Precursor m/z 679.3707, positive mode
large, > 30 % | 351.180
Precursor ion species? [2M+Na]+
Neutral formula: C18H24N4O2
Product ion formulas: 351.180 C18H24N4NaO2+
Instrument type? Bruker timsTOF Pro 2
Collision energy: 20 eV
Collision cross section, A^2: 268.4
